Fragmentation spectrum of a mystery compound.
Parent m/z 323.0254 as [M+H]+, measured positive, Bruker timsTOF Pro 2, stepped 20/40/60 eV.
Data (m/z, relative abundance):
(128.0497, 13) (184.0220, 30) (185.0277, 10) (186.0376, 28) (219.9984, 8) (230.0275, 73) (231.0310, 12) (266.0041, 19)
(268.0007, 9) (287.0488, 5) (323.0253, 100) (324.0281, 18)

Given [M+H]+, one obtains M = 323.0254 - 1.0073 = 322.0181 Da.
Mass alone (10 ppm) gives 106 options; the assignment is C14H11ClN2O3S, error +0.7 ppm, RDBE 10.
Candidate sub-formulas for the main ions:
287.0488 C14H11N2O3S+, loss of hydrogen chloride (ClH)
266.0041 C12H9ClNO2S+, loss of C2H3NO
230.0275 C12H8NO2S+, loss of C2H4ClNO
219.9984 C11H7ClNS+, loss of C3H5NO3
186.0376 C11H8NS+, loss of C3H4ClNO3
184.0220 C11H6NS+, loss of C3H6ClNO3
Suggested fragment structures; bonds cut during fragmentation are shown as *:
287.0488 *c1cc(C(=O)O)ccc1C=Cc1ncc(C(=O)NC)s1
266.0041 *c1cnc(C=Cc2ccc(C(=O)O)cc2Cl)s1
230.0275 *c1cnc(C=Cc2ccc(C(=O)O)cc2*)s1
219.9984 *c1ccc(C=Cc2ncc(*)s2)c(Cl)c1
What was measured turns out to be CNC(=O)c1cnc(C=Cc2ccc(C(=O)O)cc2Cl)s1, i.e. C14H11ClN2O3S.
